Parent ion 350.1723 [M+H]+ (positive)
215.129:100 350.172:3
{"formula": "C18H19N7O", "fragments": "215.129 C12H15N4+", "name": "4-({imidazo[1,2-b]pyridazin-6-yloxy}methyl)-1-{pyrazolo[1,5-a]pyrimidin-5-yl}piperidine", "smiles": "c1cn2nc(OCC3CCN(c4ccn5nccc5n4)CC3)ccc2n1", "instrument": "Orbitrap ID-X", "collision_energy": "20% (normalized)"}
